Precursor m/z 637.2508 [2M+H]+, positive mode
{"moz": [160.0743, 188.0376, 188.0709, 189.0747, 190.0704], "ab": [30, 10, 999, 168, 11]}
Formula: C16H18N2O5
Precursor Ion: C32H37N4O10+
Fragments: 188.0709 C11H10NO2+, 160.0743 C10H10NO+
Rdbe: 9
Smiles: O=C(O)C1CN(C(=O)c2cccc(N3CCCC3=O)c2)CCO1
Instrument: Bruker timsTOF Pro 2
Collision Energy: 60 eV
Ccs: 223.9
